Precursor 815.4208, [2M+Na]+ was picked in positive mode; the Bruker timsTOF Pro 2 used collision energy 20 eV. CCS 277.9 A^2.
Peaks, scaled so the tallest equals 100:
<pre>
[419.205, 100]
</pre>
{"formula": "C22H28N4O3"}
